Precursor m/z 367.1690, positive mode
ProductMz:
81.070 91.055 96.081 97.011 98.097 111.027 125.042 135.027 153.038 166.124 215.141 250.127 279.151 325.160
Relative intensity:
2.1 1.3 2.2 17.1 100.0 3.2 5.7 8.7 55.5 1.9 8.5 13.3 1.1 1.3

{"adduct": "[M+H]+", "formula": "C18H26N2O4S", "fragments": "250.127 C14H20NOS+, 215.141 C10H19N2O3+, 153.038 C8H9OS+, 135.027 C8H7S+, 125.042 C7H9S+, 111.027 C6H7S+, 98.097 C6H12N+, 97.011 C5H5S+", "groups": "carboxylic acid, amide, thiophene", "smiles": "OC(=O)CN(C(C)=O)C1CCCN(C(=O)CCCc2cccs2)CC1", "instrument": "Bruker timsTOF Pro 2", "collision_energy": "40 eV", "ccs": "183.8"}
